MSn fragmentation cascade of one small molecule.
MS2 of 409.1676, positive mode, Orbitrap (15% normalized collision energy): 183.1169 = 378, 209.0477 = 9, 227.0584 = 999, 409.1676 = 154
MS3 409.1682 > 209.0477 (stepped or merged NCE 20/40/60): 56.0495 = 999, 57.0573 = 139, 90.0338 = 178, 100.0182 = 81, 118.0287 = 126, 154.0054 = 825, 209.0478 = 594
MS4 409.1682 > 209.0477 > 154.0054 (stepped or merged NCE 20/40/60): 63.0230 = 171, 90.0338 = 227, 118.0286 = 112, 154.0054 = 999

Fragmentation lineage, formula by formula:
C24H26ClN2O2+ -(C14H16O)-> C10H10ClN2O+ -(C3H5N)-> C7H5ClNO+
adduct: [M+H]+
formula: C24H25ClN2O2
smiles: CC(C)(Cc1ccc2ccccc2c1)NCC(O)COc1cccc(Cl)c1C#N
